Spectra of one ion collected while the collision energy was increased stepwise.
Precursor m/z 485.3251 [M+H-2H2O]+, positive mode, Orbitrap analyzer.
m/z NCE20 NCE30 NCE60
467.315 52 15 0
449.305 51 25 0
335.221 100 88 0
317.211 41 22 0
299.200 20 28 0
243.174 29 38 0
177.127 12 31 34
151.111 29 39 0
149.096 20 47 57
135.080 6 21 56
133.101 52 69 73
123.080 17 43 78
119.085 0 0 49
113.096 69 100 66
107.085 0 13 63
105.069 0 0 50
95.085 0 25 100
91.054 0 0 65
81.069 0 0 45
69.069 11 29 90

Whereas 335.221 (C20H31O4+) is the most intense fragment under gentle conditions, 95.085 (C7H11+) prevails under harsh ones.
Q: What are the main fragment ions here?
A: 467.315 C30H43O4+; 449.305 C30H41O3+; 335.221 C20H31O4+; 317.211 C20H29O3+; 299.200 C20H27O2+; 243.174 C17H23O+; 177.127 C12H17O+; 151.111 C10H15O+
Q: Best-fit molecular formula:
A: C30H48O7
Q: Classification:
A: Lipids and lipid-like molecules > Steroids and steroid derivatives
Q: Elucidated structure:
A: CC(C)(O)CCC(=O)C(C)(O)C1C(O)CC2(C)C3CC=C4C(CC(O)C(O)C4(C)C)C3(C)C(=O)CC12C
Q: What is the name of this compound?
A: Cucurbitacin IIb
Q: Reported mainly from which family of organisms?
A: Cucurbitaceae
